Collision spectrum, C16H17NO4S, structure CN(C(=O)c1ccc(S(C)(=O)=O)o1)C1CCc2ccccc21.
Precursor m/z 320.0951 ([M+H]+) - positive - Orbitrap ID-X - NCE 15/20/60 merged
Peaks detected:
(58.0285,4%)
(62.9896,2%)
(68.0253,2%)
(82.0046,6%)
(91.0539,7%)
(111.0074,11%)
(115.0540,22%)
(117.0696,100%)
(172.9903,8%)
(204.0325,86%)
